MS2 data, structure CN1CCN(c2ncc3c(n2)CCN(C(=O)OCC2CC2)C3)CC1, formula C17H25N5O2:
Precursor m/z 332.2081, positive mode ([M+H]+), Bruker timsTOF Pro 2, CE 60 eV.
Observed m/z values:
80.0500 (5.0)  107.0607 (3.3)  121.0765 (9.1)  148.0872 (100.0)  150.1025 (6.9)  160.0873 (4.2)  162.1017 (2.2)  174.1025 (8.9)  175.1010 (4.4)  177.1137 (15.9)  203.0931 (2.2)
Collision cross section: 193.2
